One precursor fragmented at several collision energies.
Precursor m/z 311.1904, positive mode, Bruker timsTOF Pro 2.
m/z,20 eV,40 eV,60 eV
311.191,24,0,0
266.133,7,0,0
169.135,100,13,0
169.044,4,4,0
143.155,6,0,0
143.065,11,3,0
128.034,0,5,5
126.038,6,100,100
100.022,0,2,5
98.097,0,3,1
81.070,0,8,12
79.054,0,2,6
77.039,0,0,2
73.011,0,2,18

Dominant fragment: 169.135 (C9H17N2O+) at low energy, 126.038 (C6H8NS+) at high energy.
{"adduct": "[M+H]+", "fragments": "169.135 C9H17N2O+, 143.065 C6H11N2S+, 126.038 C6H8NS+, 81.070 C6H9+", "formula": "C15H26N4OS", "smiles": "Cc1csc(C(C)NC(=O)NCC2(N(C)C)CCCC2)n1"}
